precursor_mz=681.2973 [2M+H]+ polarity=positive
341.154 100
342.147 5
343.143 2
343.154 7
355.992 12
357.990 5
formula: C16H24N2O4S
instrument: Bruker timsTOF Pro 2
collision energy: 20 eV
ccs: 245.2
